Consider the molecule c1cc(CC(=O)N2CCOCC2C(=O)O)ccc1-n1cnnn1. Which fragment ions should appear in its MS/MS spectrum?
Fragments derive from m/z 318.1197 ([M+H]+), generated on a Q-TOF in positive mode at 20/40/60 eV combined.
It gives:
strong (>30%): 131.061
medium (5-30%): 77.040 [C6H5+] 78.034 [C5H4N+] 86.061 [C4H8NO+] 104.050 [C7H6N+] 105.044 132.058 318.119 [C14H16N5O4+]
CCS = 205.7
